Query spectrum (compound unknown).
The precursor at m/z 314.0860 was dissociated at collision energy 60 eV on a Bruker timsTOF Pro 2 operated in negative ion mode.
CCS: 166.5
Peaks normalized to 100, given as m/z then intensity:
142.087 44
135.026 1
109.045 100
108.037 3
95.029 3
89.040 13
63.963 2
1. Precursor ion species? [M-H]-
2. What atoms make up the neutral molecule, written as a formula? C14H18FNO4S
3. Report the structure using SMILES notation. CC1CCCN(S(=O)(=O)Cc2cccc(F)c2)C1C(=O)O
